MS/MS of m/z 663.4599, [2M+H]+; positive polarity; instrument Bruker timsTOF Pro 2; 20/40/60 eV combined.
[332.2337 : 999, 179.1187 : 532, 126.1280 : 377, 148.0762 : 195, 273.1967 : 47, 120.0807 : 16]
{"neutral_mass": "331.2260", "formula": "C19H29N3O2", "smiles": "CNC(=O)c1ccc(CN(C)C(=O)C(N)CC2CCCCC2)cc1"}
